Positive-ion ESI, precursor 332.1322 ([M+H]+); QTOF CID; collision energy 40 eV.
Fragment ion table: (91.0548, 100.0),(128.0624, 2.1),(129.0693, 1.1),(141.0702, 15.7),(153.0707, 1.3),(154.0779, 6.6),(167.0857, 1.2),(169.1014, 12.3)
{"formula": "C18H21NO3S", "fragments": "169.1014 C13H13+; 154.0779 C12H10+; 141.0702 C11H9+; 91.0548 C7H7+", "smiles": "C1CC2C=C(c3ccccc3)CC1N2C(=O)CS(=O)(=O)C1CC1"}
